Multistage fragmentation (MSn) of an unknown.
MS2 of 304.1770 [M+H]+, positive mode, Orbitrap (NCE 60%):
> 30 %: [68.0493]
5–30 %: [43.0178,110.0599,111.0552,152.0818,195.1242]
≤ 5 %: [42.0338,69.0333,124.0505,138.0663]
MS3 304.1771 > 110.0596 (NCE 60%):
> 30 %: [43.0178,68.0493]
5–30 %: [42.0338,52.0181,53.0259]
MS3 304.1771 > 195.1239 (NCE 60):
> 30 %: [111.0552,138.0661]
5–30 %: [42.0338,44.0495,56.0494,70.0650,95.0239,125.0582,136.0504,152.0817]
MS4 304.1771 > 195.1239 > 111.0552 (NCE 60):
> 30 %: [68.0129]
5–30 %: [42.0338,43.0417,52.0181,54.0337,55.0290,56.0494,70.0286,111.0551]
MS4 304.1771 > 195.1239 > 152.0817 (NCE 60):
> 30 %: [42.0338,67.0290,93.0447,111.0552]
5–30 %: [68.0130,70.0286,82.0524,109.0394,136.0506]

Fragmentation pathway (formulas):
C15H22N5O2+ -(C9H14N4O)-> C6H8NO+
C15H22N5O2+ -(C6H7NO)-> C9H15N4O+ -(C4H8N2)-> C5H7N2O+
C15H22N5O2+ -(C6H7NO)-> C9H15N4O+ -(C2H5N)-> C7H10N3O+
{"formula": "C15H21N5O2", "smiles": "COc1cc(N2CCN(Cc3c(C)noc3C)CC2)ncn1"}
